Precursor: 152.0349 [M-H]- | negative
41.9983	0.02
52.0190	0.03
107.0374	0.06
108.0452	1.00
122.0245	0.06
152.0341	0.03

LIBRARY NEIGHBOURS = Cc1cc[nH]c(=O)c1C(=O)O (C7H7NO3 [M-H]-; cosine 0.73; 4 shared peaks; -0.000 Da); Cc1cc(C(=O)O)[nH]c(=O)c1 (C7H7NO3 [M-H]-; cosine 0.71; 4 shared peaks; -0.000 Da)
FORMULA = C7H7NO3
NEUTRAL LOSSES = CO2 (carbon dioxide) to 108.0452
DIAGNOSTIC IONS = 41.9983 = cyanate
SMILES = O=C(O)Cc1ccc(=O)[nH]c1
INSTRUMENT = Orbitrap ID-X, MSn scans merged into one pseudo-MS2
COLLISION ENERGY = NCE 15/20/40/60 merged
